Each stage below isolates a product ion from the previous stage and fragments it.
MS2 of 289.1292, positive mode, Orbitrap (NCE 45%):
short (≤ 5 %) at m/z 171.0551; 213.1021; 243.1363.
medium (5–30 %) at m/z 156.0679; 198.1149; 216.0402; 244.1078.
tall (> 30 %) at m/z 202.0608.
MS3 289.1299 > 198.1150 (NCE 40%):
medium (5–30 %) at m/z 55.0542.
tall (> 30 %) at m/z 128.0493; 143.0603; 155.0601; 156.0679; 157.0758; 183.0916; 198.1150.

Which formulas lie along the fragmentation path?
C14H17N4O3+ -(CH3N2O3)-> C13H14N2+
{"adduct": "[M+H]+", "formula": "C14H16N4O3", "smiles": "CC(C)(CNc1ccnc2c([N+](=O)[O-])cccc12)C(N)=O"}
